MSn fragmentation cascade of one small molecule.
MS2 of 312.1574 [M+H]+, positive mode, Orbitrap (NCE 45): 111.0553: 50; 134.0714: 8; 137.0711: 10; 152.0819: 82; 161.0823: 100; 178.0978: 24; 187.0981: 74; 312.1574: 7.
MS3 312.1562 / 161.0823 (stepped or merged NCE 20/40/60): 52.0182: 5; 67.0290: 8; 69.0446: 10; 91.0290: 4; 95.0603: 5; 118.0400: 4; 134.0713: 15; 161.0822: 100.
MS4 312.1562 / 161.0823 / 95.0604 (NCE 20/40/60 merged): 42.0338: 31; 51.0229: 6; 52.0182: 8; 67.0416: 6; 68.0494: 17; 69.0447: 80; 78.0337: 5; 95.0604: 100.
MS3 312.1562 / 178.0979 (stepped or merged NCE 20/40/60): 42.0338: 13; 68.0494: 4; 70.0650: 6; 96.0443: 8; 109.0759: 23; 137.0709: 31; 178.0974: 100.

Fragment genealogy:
C15H18N7O+, minus C7H9N3O gives C8H9N4+
C15H18N7O+, minus C6H6N4 gives C9H12N3O+
1. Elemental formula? C15H17N7O
2. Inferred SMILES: COc1cc(N2CCN(c3ccn4nccc4n3)CC2)ncn1
3. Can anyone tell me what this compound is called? 4-methoxy-6-(4-{pyrazolo[1,5-a]pyrimidin-5-yl}piperazin-1-yl)pyrimidine
